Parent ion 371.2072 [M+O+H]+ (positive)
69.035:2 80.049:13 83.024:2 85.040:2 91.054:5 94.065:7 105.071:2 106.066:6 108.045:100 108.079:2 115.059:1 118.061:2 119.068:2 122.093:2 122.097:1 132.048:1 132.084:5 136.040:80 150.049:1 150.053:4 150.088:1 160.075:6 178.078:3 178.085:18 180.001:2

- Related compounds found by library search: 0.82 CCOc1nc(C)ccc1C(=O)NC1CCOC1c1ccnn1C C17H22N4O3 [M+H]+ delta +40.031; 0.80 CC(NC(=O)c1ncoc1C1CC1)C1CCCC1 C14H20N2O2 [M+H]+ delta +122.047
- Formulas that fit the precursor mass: C20H26N4O2 (-1.6 ppm), C17H32F2O3S (+2.8 ppm), C17H35FO2S2 (-3.5 ppm), C13H26N10S (-3.5 ppm), C13H31N4O5P (+5.1 ppm); 38 CHNOPSFCl formulas within 10 ppm
- Based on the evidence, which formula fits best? C20H26N4O2
- Peak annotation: 160.075 C10H10NO+; 108.045 C6H6NO+; 106.066 C7H8N+; 94.065 C6H8N+; 91.054 C7H7+; 80.049 C5H6N+
- Fragment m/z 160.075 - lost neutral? C10H17N3O2
- SMILES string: Cc1nnc(C23CCCC2CN(C(=O)c2ccn(C)c2C2CCC2)C3)o1
- Which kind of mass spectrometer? Bruker timsTOF Pro 2
- Energy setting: 60 eV
- Collision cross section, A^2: 186.5
